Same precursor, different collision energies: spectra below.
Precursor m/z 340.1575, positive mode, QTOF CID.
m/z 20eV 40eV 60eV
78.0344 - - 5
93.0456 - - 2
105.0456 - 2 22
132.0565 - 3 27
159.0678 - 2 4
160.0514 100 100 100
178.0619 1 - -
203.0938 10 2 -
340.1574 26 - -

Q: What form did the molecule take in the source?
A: [M+H]+
Q: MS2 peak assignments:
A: 160.0514 C8H6N3O+
Q: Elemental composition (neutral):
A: C18H18FN5O
Q: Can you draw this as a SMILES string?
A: Cc1ccn2ncc(C(=O)N3CCNCC3c3cccc(F)c3)c2n1
Q: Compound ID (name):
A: 2-(3-fluorophenyl)-1-{5-methylpyrazolo[1,5-a]pyrimidine-3-carbonyl}piperazine
